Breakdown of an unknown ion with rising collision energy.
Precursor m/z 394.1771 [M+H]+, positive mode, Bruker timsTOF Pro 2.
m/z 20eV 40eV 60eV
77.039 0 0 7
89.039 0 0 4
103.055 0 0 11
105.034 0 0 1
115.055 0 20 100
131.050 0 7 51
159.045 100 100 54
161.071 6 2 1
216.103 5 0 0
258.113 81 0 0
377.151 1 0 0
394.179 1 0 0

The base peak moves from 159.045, C10H7O2+, at the lowest energy to 115.055, C9H7+, at the highest.
Formula	C22H23N3O4
Smiles	CCN(CCC(=O)Nc1ccc(C(N)=O)cc1)C(=O)C1=Cc2ccccc2OC1
